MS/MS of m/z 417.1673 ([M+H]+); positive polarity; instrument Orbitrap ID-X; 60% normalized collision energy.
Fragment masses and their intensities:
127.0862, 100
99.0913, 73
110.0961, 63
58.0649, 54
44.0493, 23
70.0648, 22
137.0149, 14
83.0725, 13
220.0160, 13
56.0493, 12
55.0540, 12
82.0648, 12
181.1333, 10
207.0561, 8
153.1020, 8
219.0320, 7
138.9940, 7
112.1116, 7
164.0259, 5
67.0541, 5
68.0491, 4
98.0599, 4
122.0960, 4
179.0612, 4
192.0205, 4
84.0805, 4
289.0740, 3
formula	C21H25ClN4O3
groups	amide; lactam; tertiary amine; benzene ring; piperidine; aryl chloride
smiles	C1CN(C2CCN(C)C2=O)CCC1NC(=O)Cc1coc(-c2ccc(Cl)cc2)n1
